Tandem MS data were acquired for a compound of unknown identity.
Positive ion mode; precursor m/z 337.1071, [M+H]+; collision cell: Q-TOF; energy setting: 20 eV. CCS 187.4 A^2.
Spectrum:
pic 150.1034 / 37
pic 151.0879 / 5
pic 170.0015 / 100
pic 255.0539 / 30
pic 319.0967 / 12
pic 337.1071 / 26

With [M+H]+ as the ion type, we get M = 337.1071 - 1.0073 = 336.0998.
93 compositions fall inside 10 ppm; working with C15H17ClN4O3 (+2.7 ppm; RDBE 9).
Given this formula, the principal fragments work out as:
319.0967 C15H16ClN4O2+, loss of water (H2O)
255.0539 C11H12ClN2O3+, loss of C4H6N2
170.0015 C7H5ClNO2+, loss of C8H13N3O
150.1034 C8H12N3+, loss of C7H6ClNO3
The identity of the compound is COc1ncc(C(=O)NC2CCOC2c2cnn(C)c2)cc1Cl, formula C15H17ClN4O3.
